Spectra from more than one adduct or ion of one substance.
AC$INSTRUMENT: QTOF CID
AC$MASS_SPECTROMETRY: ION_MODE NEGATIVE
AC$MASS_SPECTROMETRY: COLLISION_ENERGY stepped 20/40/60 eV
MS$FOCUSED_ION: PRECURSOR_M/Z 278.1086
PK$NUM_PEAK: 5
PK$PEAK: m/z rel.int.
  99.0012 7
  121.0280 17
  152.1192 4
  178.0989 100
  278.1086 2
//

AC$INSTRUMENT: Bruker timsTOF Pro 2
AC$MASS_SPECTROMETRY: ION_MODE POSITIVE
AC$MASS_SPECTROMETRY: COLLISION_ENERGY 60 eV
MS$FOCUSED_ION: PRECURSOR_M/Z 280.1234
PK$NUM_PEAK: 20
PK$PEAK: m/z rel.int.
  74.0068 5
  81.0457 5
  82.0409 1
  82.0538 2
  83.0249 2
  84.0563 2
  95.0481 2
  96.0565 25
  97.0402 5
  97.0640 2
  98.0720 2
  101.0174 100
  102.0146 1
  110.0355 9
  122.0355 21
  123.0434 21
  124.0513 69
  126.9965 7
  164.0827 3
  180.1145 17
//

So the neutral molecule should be 279.1159 from 278.1086 as [M-H]-, 279.1161 from 280.1234 as [M+H]+.
1. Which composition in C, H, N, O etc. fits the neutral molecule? C12H17N5OS
2. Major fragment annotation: from the [M-H]- precursor, 178.0989 C9H12N3O-; 152.1192 C8H14N3-; 121.0280 C5H3N3O-; 99.0012 C3H3N2S-
3. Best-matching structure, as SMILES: c1cnc(NC(=O)Nc2cc(CC(C)(C)C)[nH]n2)s1
